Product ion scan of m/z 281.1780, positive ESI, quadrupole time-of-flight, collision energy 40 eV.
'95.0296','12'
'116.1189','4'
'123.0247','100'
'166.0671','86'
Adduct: [M+H]+
Formula: C14H21FN4O
Fragments: 166.0671 C9H9FNO+; 123.0247 C7H4FO+; 116.1189 C5H14N3+; 95.0296 C6H4F+
Groups: amide; guanidine; benzene ring; aryl fluoride
Smiles: CC(C)CNC(N)=NCCNC(=O)c1ccc(F)cc1
Name: N-[2-({amino[(2-methylpropyl)amino]methylidene}amino)ethyl]-4-fluorobenzamide
